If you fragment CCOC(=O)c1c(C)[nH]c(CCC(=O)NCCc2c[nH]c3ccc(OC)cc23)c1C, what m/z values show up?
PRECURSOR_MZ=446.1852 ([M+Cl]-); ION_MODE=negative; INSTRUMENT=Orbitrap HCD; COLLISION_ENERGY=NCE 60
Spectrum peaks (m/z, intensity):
148.076 <89%>
157.053 <77%>
219.113 <77%>
237.123 <100%>
